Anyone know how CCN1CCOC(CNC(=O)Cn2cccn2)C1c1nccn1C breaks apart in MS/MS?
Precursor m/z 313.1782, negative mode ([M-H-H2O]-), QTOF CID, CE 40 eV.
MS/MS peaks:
# high, >30%
109.029	110.036	136.088 [C7H10N3-]
# mid, 5-30%
81.034 [C5H5O-]	83.025	176.083 [C9H10N3O-]	313.178 [C16H21N6O-]
# low, <5%
82.017	164.081 [C8H10N3O-]	311.164
